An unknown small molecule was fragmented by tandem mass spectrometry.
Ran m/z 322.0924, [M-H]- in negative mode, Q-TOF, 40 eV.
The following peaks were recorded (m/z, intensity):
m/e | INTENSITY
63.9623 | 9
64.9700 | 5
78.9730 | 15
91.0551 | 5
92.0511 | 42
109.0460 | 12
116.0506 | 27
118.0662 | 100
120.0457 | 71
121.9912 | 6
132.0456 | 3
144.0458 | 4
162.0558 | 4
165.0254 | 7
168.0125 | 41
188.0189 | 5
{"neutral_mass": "323.0991", "precursor_ion": "C16H17FNO3S-", "fragments": "168.0125 C7H6NO2S-; 118.0662 C8H8N-; 116.0506 C8H6N-", "formula": "C16H18FNO3S", "rdbe": "8", "groups": "alcohol; sulfonamide; benzene ring; aryl fluoride", "smiles": "O=S(=O)(Cc1ccccc1F)NC(CO)Cc1ccccc1"}
